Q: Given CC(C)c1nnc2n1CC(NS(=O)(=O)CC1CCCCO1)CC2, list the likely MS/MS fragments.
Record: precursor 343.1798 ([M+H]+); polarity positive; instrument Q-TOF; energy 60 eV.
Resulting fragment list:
mz_array: [125.0953,138.1031,164.1183,148.0877,152.1186,149.0939,122.0715,81.0699,110.0716,79.0543,165.1167,95.0606,124.0872,78.0339,179.1289,136.0874,162.1034,68.0493,181.1445,97.0644]
intensity_array: [100,71,53,45,29,29,27,26,23,21,17,16,14,12,9,9,8,7,6,6]
annotation: [null,"C7H12N3+","C9H14N3+","C8H10N3+","C8H14N3+",null,"C6H8N3+","C6H9+","C5H8N3+","C6H7+",null,"C5H7N2+","C6H10N3+",null,"C9H15N4+","C7H10N3+","C9H12N3+","C4H6N+","C9H17N4+","C6H9O+"]
Collision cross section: 179.1
